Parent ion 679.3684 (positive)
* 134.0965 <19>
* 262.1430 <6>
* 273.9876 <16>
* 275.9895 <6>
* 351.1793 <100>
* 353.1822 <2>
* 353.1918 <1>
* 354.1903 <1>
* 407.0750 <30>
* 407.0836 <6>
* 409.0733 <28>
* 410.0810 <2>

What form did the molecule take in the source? [2M+Na]+. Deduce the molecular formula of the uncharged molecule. C18H24N4O2. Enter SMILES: CC(C)C(=O)NC1CCCN(C(=O)CNc2ccc(C#N)cc2)C1. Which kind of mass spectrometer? Bruker timsTOF Pro 2. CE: 40 eV. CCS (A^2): 245.8.
